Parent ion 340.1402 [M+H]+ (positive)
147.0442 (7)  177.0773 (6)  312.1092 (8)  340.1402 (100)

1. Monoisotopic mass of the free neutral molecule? 339.1331
2. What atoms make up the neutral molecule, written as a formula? C17H17N5O3
3. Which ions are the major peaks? 312.1092 C15H14N5O3+; 177.0773 C8H9N4O+; 147.0442 C9H7O2+
4. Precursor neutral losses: C2H4 (ethylene) to 312.1092
5. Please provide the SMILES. CCOc1nccn2c(CNC(=O)c3ccc(C(C)=O)cc3)nnc12
6. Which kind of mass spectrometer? Orbitrap ID-X
7. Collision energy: 15% (normalized)
